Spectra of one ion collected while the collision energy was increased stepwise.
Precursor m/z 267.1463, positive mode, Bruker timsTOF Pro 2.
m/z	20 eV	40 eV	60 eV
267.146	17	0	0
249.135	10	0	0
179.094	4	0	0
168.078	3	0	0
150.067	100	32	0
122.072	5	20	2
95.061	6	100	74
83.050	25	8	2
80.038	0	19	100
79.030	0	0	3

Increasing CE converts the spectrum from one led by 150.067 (C7H8N3O+) to one led by 80.038 (C4H4N2+).
adduct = [M+H]+
formula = C12H18N4O3
smiles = CN(C)c1cnc(C(=O)NCC2(O)CCOC2)cn1
